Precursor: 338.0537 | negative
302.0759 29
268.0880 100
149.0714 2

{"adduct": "[M+Cl]-", "formula": "C15H14FN3OS", "precursor_ion": "C15H14ClFN3OS-", "neutral_losses": "ClH (hydrogen chloride) to 302.0759", "groups": "amide, aniline nitrogen, benzene ring, aryl fluoride", "smiles": "c1(NC(=S)Nc2ccc(NC(C)=O)cc2)ccc(F)cc1", "instrument": "Orbitrap ID-X", "collision_energy": "NCE 20"}
